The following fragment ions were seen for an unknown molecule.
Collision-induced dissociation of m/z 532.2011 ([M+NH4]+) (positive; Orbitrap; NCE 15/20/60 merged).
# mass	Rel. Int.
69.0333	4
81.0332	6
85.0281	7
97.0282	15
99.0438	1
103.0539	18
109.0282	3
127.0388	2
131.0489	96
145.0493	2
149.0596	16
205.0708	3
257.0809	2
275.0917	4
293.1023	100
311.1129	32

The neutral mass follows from [M+NH4]+ as 532.2011 - 18.0338 = 514.1673 Da.
Mass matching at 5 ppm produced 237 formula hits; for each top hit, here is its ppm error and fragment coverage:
C24H31FO9S 0.0 ppm, 100%
C20H22N10O7 0.0 ppm, 100%
C20H27F5N4O4S -0.1 ppm, 100%
C18H24F2N10O4S +0.4 ppm, 100%
C23H30O13 -2.7 ppm, 100%
Result: C23H30O13 (-2.7 ppm, RDBE 9). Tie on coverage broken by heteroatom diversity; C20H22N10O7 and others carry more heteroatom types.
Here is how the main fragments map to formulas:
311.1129 C15H19O7+, loss of C8H15NO6
293.1023 C15H17O6+, loss of C8H17NO7
149.0596 C9H9O2+, loss of C14H25NO11
131.0489 C9H7O+, loss of C14H27NO12
103.0539 C8H7+, loss of C15H27NO13
97.0282 C5H5O2+, loss of C18H29NO11
85.0281 C4H5O2+, loss of C19H29NO11
Substructures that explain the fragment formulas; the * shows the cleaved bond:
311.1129 *OC1OC(COC(=O)C=Cc2ccccc2)C(O)C(O)C1O
293.1023 *C1OC(COC(=O)C=Cc2ccccc2)C(O)C(O)C1O
149.0596 *OC(=O)C=Cc1ccccc1
131.0489 *C(=O)C=Cc1ccccc1
Chemical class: Cinnamic acid esters
The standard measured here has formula C23H30O13 and structure CC(=O)OC1C(CO)OC(CO)(OC2OC(COC(=O)C=Cc3ccccc3)C(O)C(O)C2O)C1O.
The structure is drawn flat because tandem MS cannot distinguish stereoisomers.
